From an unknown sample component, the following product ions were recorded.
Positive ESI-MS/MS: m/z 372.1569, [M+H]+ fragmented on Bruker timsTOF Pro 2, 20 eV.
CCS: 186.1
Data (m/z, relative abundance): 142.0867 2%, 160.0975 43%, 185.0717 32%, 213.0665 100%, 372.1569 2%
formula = C19H21N3O5
smiles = COC(=O)C1CC(O)CN(C(=O)Cn2nc(-c3ccccc3)ccc2=O)C1
name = methyl 5-hydroxy-1-[2-(6-oxo-3-phenyl-1,6-dihydropyridazin-1-yl)acetyl]piperidine-3-carboxylate
